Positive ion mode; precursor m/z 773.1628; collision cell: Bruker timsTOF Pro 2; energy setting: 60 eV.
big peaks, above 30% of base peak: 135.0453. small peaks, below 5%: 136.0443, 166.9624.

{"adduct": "[2M+H]+", "formula": "C19H18N2O3S2", "smiles": "c1cc2sc(C(=O)N3CCN(C(=O)c4ccccc4OC)CC3)cc2s1", "name": "1-(2-methoxybenzoyl)-4-{thieno[3,2-b]thiophene-2-carbonyl}piperazine"}
